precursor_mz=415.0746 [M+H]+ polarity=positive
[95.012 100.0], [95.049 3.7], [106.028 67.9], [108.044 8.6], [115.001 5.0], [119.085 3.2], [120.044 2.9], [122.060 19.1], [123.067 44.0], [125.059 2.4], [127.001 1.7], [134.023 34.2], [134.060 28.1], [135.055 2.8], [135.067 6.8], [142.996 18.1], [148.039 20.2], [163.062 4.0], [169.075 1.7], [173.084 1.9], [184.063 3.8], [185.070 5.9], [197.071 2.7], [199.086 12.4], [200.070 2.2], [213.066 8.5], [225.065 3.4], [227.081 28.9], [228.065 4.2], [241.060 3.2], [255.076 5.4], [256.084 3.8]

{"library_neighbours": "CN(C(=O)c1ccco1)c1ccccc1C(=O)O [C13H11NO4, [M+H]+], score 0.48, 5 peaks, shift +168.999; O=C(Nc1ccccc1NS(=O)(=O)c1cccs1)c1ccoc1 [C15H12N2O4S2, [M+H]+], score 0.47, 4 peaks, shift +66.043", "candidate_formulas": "C31H10O2 (-1.8 ppm), C20H15FN2O5S (-3.0 ppm), C13H22Cl2F2O8 (+3.2 ppm), C10H11ClF4N10O2 (-4.3 ppm); 148 CHNOPSFCl formulas within 5 ppm", "formula": "C20H15FN2O5S", "fragments": "227.081 C13H11N2O2+; 199.086 C12H11N2O+; 142.996 C6H4FOS+; 134.023 C7H4NO2+; 123.067 C7H9NO+; 122.060 C7H8NO+; 108.044 C6H6NO+; 106.028 C6H4NO+", "groups": "sulfone; methoxy; aniline nitrogen; benzene ring; furan; aryl fluoride", "smiles": "COc1ccc(Nc2oc(-c3ccco3)nc2S(=O)(=O)c2ccc(F)cc2)cc1", "instrument": "Orbitrap ID-X", "collision_energy": "NCE 60%"}
